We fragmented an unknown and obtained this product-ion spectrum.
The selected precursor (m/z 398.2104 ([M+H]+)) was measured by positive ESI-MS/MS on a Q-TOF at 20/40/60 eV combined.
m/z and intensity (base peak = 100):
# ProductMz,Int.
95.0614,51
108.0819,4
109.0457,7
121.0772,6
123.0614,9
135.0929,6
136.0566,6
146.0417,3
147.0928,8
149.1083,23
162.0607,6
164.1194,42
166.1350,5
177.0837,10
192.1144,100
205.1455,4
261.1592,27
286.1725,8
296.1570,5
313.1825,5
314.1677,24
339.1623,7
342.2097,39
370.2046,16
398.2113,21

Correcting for [M+H]+, the parent compound comes out at 398.2104 - 1.0073 = 397.2031 Da.
Elemental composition C20H24FN7O (+1.2 ppm, RDBE 12), picked from 66 formulas within 10 ppm.
Top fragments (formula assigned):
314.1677 C18H21FN3O+, loss of C2H4N4
296.1570 C18H19FN3+, loss of C2H6N4O
286.1725 C17H21FN3+, loss of C3H4N4O
192.1144 C10H14N3O+, loss of C10H11FN4
136.0566 C8H7FN+, loss of C12H18N6O
123.0614 C8H8F+, loss of C12H17N7O
109.0457 C7H6F+, loss of C13H19N7O; fluorobenzyl
Pretty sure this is Cc1nnnn1C(Cc1ccc(F)cc1)C(=O)N1CCC(Cc2cnn(C)c2)C1 - formula checks out as C20H24FN7O.
